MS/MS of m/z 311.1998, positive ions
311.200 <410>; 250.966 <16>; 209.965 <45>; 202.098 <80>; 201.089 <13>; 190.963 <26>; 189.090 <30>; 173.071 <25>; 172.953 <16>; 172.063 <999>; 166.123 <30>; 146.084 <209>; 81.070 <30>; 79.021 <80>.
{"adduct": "[M]+", "neutral_mass": "311.1998", "candidate_formulas": "C19H25N3O (+1.9 ppm), C17H30NO2P (-3.4 ppm), C9H26FN9S (-4.0 ppm), C18H30ClNO (-4.0 ppm); 8 CHNOPSFCl formulas within 5 ppm", "formula": "C19H25N3O", "smiles": "Cn1ccc2ccc(NC(=O)N3CC4CCCCCCC43)cc21", "instrument": "Orbitrap ID-X", "collision_energy": "20% (normalized)"}
